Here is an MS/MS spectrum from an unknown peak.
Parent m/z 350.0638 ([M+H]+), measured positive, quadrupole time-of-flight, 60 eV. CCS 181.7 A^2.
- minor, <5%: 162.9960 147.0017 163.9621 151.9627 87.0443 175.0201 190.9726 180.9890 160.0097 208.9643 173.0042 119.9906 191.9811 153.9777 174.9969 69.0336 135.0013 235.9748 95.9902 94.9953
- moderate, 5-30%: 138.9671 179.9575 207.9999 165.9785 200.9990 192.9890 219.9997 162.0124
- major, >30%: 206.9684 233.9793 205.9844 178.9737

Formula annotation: C15H15N3O3S2. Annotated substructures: amide; benzene ring; thiazole. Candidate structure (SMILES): CCOC1(C(=O)Nc2nc3ccc4scnc4c3s2)CCOC1.
